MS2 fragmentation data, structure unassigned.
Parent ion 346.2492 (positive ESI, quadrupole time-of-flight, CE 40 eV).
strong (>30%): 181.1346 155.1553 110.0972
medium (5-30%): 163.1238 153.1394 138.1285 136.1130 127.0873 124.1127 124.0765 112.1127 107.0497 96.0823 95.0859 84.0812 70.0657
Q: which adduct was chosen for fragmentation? [M+H]+. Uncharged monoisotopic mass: 345.2416. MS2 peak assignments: 181.1346 C10H17N2O+; 155.1553 C9H19N2+; 110.0972 C7H12N+. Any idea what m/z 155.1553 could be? C9H19N2+. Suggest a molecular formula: C20H31N3O2. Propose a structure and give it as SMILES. N1(C(=O)NC(C)CCc2ccc(O)cc2)CCCC2CN(C)CCC21. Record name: N-[4-(4-hydroxyphenyl)butan-2-yl]-6-methyl-decahydro-1,6-naphthyridine-1-carboxamide.
